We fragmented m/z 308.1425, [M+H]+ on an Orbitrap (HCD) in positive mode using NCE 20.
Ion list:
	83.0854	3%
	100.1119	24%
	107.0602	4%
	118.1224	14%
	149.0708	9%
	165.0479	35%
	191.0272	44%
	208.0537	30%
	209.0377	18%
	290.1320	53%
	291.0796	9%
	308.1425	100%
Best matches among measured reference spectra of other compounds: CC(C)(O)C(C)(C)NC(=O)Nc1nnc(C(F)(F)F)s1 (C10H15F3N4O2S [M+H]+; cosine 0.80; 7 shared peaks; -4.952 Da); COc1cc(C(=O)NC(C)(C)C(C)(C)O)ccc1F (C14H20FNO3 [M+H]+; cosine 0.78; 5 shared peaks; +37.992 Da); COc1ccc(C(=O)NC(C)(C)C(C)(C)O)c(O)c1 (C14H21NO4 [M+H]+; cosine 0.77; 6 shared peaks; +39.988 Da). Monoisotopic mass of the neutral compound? 307.1354. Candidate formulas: C15H21N3O2S (-0.7 ppm), C8H21N9S2 (-3.0 ppm), C16H22NO3P (+4.9 ppm); 15 CHNOPSFCl formulas within 5 ppm. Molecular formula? C15H21N3O2S. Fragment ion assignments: 290.1320 C15H20N3OS+; 208.0537 C9H10N3OS+; 191.0272 C9H7N2OS+; 165.0479 C8H9N2S+; 149.0708 C8H9N2O+; 118.1224 C6H16NO+; 100.1119 C6H14N+; 83.0854 C6H11+. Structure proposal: Cc1nc(-c2c[nH]c(C(=O)NC(C)(C)C(C)(C)O)c2)cs1.
